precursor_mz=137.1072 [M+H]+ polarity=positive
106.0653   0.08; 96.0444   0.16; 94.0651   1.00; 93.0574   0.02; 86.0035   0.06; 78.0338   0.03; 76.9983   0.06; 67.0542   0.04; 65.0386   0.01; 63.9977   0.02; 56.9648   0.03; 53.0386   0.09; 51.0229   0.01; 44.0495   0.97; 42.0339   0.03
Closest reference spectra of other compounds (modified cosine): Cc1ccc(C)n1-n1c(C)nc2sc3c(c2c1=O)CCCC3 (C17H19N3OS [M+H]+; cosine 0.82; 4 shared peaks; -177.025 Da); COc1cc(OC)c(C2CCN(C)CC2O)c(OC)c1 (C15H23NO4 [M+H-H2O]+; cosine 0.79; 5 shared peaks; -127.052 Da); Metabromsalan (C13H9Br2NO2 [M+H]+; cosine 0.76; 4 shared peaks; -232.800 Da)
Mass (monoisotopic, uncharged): 136.1000
What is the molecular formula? C8H12N2
Losses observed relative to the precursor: CH5N (methylamine) to 106.0653
What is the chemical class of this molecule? Organonitrogen compounds / Amines
NP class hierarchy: Alkaloids; Nicotinic acid alkaloids
Name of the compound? betahistine
SMILES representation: CNCCc1ccccn1
Which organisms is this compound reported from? Caenorhabditis elegans
Instrument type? Orbitrap ID-X
Collision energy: NCE 60%
